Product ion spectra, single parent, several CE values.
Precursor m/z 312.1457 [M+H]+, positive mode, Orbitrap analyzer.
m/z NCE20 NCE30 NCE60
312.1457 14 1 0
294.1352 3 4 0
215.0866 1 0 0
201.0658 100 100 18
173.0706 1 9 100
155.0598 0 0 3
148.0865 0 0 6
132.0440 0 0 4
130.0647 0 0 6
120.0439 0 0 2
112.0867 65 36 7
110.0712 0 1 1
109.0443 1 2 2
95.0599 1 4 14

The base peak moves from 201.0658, C11H9N2O2+, at the lowest energy to 173.0706, C10H9N2O+, at the highest.
1. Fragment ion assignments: 201.0658 C11H9N2O2+; 173.0706 C10H9N2O+; 112.0867 C5H10N3+; 95.0599 C5H7N2+
2. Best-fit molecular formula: C16H17N5O2
3. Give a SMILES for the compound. Cc1n[nH]c(C)c1NC(=O)CCc1nc(=O)c2ccccc2[nH]1
